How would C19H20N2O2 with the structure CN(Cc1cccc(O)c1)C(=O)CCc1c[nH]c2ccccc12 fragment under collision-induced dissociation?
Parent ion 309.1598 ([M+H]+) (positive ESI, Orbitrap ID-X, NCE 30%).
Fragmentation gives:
Minor [below 5%]: 144.081 [C10H10N+]	180.102 [C10H14NO2+]
Intermediate [5-30%]: 172.076 [C11H10NO+]	55.018 [C3H3O+]	184.076 [C12H10NO+]
Dominant [above 30% of base peak]: 130.065 [C9H8N+]	107.049 [C7H7O+]	138.091 [C8H12NO+]	236.107
